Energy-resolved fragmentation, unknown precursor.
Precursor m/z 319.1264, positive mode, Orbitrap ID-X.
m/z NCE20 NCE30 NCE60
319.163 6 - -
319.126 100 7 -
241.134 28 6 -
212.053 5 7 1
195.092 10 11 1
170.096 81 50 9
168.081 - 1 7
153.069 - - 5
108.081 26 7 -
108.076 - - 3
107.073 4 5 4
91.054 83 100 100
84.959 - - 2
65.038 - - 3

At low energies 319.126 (C20H19N2S+) dominates the spectrum; 91.054 (C7H7+) does so at high energies.
1. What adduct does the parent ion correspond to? [M+H]+
2. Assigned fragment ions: 170.096 C12H12N+, 108.081 C7H10N+, 91.054 C7H7+
3. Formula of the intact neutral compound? C20H18N2S
4. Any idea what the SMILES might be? S=C(NCc1ccccc1)Nc1ccc(-c2ccccc2)cc1
